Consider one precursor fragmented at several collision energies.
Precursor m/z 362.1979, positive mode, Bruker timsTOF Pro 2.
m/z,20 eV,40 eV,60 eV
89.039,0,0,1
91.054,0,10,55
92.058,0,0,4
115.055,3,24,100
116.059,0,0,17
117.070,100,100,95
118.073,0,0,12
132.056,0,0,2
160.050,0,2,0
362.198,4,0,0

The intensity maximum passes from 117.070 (C9H9+) at low energy to 115.055 (C9H7+) at high energy.
{"adduct": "[M+H]+", "fragments": "117.070 C9H9+; 115.055 C9H7+; 91.054 C7H7+", "formula": "C21H23N5O", "smiles": "Cc1[nH]nc2ncc(C(=O)N3CCN(CC=Cc4ccccc4)CC3)cc12"}
